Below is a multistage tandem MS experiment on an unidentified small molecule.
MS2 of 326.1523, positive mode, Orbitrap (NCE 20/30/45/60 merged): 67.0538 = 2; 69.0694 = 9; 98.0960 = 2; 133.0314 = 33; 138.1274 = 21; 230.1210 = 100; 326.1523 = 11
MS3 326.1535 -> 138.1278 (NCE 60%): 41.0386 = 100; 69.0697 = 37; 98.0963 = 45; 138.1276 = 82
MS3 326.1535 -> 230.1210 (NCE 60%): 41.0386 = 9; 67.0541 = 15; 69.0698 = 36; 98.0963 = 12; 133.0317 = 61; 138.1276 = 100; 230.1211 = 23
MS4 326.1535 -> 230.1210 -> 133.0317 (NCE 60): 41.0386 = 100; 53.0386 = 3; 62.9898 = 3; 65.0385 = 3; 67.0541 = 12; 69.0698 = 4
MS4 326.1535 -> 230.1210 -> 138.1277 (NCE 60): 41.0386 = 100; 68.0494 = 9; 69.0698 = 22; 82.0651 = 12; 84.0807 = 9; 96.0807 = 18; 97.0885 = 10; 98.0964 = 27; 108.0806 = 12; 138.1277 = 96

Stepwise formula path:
C15H24N3O3S+ -(C6H8N2O3S)-> C9H16N+
C15H24N3O3S+ -(C4H4N2O)-> C11H20NO2S+ -(C6H11N)-> C5H9O2S+
C15H24N3O3S+ -(C4H4N2O)-> C11H20NO2S+ -(C2H4O2S)-> C9H16N+
ADDUCT	[M+H]+
FORMULA	C15H23N3O3S
SMILES	O=S1(=O)CCC(CN2CCC(COc3ncccn3)CC2)C1
